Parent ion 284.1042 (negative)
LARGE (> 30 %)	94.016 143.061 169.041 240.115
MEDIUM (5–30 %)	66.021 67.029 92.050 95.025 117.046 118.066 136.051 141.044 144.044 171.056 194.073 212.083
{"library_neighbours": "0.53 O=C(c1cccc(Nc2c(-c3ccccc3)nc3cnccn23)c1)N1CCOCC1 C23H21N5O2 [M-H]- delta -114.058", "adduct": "[M-H]-", "formula": "C15H15N3O3", "smiles": "O=C(O)C1CCCN1C(=O)c1cncn1-c1ccccc1", "instrument": "Bruker timsTOF Pro 2", "collision_energy": "40 eV", "ccs": "167.4"}
